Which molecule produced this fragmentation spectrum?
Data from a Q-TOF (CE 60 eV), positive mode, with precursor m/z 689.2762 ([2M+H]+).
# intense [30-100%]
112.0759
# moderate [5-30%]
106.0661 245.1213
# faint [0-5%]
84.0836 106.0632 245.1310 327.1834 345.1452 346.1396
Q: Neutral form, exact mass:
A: 344.1348
Q: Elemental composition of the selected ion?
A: C32H39F6N4O6+
Q: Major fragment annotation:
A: 112.0759 C6H10NO+; 106.0632 C7H8N+
Q: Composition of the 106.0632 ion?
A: C7H8N+
Q: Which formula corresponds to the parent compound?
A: C16H19F3N2O3
Q: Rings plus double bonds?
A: 7
Q: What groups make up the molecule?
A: amide, lactam, benzene ring, trifluoromethyl
Q: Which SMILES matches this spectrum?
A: CN1C(=O)CCCC1C(=O)Nc1ccc(COCC(F)(F)F)cc1
